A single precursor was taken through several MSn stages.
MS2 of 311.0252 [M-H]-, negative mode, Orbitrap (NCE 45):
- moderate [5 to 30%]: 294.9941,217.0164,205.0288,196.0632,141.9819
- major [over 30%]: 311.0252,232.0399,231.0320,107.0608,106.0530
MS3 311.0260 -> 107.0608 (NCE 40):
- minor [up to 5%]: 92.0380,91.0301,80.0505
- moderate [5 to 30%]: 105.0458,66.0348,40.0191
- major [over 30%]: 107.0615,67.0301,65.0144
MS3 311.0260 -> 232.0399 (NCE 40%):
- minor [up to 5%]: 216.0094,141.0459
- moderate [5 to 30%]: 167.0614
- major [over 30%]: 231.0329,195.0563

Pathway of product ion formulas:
C13H12ClN2O3S- -(C7H5ClO3S)-> C6H7N2-
{"formula": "C13H13ClN2O3S", "smiles": "COc1ccc(Cl)cc1S(=O)(=O)Nc1ccnc(C)c1", "name": "5-chloro-2-methoxy-N-(2-methylpyridin-4-yl)benzene-1-sulfonamide"}
